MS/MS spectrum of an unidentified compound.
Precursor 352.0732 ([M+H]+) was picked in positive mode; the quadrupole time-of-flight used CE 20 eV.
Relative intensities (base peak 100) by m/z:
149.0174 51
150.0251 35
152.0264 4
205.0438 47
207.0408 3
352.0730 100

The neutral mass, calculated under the [M+H]+ assumption, is 352.0732 - 1.0073 = 351.0659 Da.
Accurate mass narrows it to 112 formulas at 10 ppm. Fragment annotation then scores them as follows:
C10H12ClF2N7O3 +0.3 ppm, 100%
C16H12F3N3OS +1.7 ppm, 100%
C14H9N9OS +2.4 ppm, 100%
Equal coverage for C16H12F3N3OS and C14H9N9OS in the MS/MS; the formula we report is C16H12F3N3OS (+1.7 ppm, RDBE 11).
Annotated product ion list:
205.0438 C10H9N2OS+, loss of C6H4F3N
150.0251 C7H6N2S+, loss of C9H7F3NO
Verdict: CC(Sc1ncc2ccccn12)C(=O)Nc1ccc(F)c(F)c1F (formula C16H12F3N3OS).
